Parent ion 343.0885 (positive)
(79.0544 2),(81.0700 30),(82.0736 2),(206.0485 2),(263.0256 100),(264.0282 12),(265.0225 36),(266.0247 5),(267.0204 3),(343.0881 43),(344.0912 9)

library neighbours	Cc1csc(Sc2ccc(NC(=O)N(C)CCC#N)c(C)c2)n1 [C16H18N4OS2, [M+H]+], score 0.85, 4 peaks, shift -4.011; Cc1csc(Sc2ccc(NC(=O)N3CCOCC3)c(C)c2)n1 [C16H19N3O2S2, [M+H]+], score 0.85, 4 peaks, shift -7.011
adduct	[M+H]+
candidate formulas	C15H16ClF5O (+0.7 ppm), C15H19ClN2O3S (+2.1 ppm), C10H20Cl2N6OS (+4.6 ppm), C18H15FN2O2S (-7.6 ppm); 106 CHNOPSFCl formulas within 10 ppm
formula	C15H19ClN2O3S
fragments	263.0256 C9H12ClN2O3S+, 81.0700 C6H9+
rdbe	7
smiles	CN(C)S(=O)(=O)c1cc(C(=O)NC2(C)CC=CC2)ccc1Cl
instrument	Bruker timsTOF Pro 2
collision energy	20 eV
ccs	179.9
